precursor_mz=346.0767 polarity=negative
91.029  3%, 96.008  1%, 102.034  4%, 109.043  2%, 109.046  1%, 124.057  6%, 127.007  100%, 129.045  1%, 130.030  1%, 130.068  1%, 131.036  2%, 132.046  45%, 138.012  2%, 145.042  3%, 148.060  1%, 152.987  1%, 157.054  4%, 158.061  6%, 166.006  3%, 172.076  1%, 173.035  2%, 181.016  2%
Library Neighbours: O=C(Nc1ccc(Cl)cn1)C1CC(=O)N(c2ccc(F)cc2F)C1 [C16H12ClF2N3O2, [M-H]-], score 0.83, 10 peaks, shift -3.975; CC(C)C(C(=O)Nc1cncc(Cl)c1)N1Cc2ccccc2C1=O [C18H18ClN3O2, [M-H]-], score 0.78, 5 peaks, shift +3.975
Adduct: [M-H]-
Formula: C17H15ClFN3O2
Groups: amide; lactam; benzene ring; pyridine; aryl fluoride; aryl chloride
Smiles: c1cc(C)cc(F)c1N1CC(C(=O)Nc2ccc(Cl)cn2)CC1=O
Instrument: Bruker timsTOF Pro 2
Collision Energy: 60 eV
Ccs: 186.1
